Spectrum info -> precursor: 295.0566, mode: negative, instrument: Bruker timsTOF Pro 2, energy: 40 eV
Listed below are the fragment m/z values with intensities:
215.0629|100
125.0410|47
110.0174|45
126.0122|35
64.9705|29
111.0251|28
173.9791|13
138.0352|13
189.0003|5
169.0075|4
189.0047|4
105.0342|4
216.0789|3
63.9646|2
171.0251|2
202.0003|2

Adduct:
[M-H]-
Identify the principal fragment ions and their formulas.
189.0047 C7H6FO3S-; 173.9791 C6H3FO3S-; 169.0075 C6H5N2O2S-; 125.0410 C7H6FO-; 111.0251 C6H4FO-; 110.0174 C6H3FO-; 105.0342 C7H5O-; 64.9705 HO2S-
Identify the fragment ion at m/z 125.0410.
C7H6FO-
What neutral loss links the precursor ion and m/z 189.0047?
C6H6N2
Molecular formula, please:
C13H13FN2O3S
Please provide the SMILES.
COc1cc(S(=O)(=O)NCc2cccnc2)ccc1F
